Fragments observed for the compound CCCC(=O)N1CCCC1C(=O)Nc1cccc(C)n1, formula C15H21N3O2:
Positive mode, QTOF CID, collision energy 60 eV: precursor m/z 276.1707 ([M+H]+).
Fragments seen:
strong (>30%): 70.0655 92.0502
medium (5-30%): 109.0768
weak (<5%): 68.0504
CCS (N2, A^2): 165.3
